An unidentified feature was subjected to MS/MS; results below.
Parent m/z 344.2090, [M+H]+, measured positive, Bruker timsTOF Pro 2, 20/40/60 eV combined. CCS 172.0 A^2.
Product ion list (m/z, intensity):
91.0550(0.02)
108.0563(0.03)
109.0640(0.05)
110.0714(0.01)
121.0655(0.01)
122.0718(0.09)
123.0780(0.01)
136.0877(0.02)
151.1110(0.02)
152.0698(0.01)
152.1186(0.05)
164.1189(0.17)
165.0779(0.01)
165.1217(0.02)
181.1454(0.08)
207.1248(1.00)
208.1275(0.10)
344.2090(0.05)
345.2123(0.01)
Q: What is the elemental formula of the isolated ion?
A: C18H26N5O2+
Q: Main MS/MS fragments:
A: 207.1248 C10H15N4O+; 181.1454 C9H17N4+; 164.1189 C9H14N3+; 152.1186 C8H14N3+; 122.0718 C6H8N3+; 109.0640 C7H9O+
Q: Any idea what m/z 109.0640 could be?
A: C7H9O+
Q: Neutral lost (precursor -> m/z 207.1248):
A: C8H11NO
Q: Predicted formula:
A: C18H25N5O2
Q: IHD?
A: 9
Q: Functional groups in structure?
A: methoxy, urea, benzene ring
Q: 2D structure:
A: COc1ccccc1CNC(=O)NCCc1nnc2n1CCCCC2
